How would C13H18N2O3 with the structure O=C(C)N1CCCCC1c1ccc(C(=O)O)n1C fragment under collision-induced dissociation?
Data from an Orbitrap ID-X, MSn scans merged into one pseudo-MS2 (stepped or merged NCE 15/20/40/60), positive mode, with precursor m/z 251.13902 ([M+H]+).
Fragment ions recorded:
M/Z,Rel. Int.,label
43.01781,10,C2H3O+
56.04938,25,C3H6N+
81.06973,5,
84.08061,100,C5H10N+
94.06500,8,C6H8N+
106.06502,5,C7H8N+
107.07282,8,C7H9N+
126.09117,47,C7H12NO+
130.04976,5,
132.08063,5,C9H10N+
148.11196,67,C10H14N+
